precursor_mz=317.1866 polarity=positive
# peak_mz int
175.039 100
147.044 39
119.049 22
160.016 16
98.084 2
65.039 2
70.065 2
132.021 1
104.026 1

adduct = [M+H]+
formula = C18H24N2O3
precursor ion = C18H25N2O3+
fragments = 175.039 C10H7O3+; 160.016 C9H4O3+; 147.044 C9H7O2+; 119.049 C8H7O+
groups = amide, methoxy, tertiary amine, benzene ring, piperazine, furan
smiles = COc1ccc2occ(C(=O)N3CCN(C)CC3C(C)C)c2c1
instrument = Orbitrap ID-X
collision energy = NCE 60%
